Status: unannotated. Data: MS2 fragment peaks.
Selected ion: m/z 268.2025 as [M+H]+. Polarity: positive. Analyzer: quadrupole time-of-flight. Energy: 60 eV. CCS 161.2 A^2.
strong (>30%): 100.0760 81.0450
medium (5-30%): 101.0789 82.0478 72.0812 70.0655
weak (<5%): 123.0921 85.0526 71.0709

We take [M+H]+, so the intact neutral weighs 268.2025 - 1.0073 = 267.1952 Da.
There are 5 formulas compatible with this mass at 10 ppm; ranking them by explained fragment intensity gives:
C14H25N3O2 +2.0 ppm, 93%
C7H22FN9O +7.8 ppm, 53%
C7H25N9S -0.5 ppm, 52%
In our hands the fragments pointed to C14H25N3O2: +2.0 ppm, RDBE 4.
Assign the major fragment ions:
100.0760 C5H10NO+, loss of C9H16N2O; methylene-morpholinium
81.0450 C4H5N2+, loss of C10H21NO2
72.0812 C4H10N+, loss of C10H16N2O2
70.0655 C4H8N+, loss of C10H18N2O2
Structural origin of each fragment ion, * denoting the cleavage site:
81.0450 *Cc1nccn1*
Which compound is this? 3-(2-methoxyethyl)-4-{[1-(propan-2-yl)-1H-imidazol-2-yl]methyl}morpholine, C14H25N3O2, SMILES COCCC1COCCN1Cc1nccn1C(C)C.
